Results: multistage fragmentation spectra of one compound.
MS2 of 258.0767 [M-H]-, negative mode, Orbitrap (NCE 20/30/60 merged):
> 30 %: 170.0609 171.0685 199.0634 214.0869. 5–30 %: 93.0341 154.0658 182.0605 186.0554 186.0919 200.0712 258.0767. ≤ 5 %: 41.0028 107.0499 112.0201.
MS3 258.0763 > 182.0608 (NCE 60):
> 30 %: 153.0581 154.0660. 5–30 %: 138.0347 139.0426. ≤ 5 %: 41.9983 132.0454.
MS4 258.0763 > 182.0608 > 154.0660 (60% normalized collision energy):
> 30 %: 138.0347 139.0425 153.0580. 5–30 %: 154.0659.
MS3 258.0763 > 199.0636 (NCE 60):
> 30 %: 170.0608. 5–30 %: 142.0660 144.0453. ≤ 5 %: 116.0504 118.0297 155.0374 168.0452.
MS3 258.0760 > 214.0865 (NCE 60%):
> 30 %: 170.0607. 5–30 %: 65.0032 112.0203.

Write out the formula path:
C14H12NO4- -(C2H4O3)-> C12H8NO- -(CO)-> C11H8N-
C14H12NO4- -(C2H3O2)-> C12H9NO2-
C14H12NO4- -(CO2)-> C13H12NO2-
Assigned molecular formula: C14H13NO4
What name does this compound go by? 1-(2-methoxy-5-methylphenyl)-6-oxo-1,6-dihydropyridine-3-carboxylic acid
Annotated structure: COc1ccc(C)cc1-n1cc(C(=O)O)ccc1=O
